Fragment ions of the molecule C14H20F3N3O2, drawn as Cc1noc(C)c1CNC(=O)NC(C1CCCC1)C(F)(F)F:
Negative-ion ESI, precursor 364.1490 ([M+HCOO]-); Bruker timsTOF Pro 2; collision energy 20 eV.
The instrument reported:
Product m/z	intensity
146.0780	2.9
189.0846	3.2
248.1412	2.7
258.1248	5.2
278.1307	10.7
298.1372	93.6
318.1433	100.0
364.1496	2.2
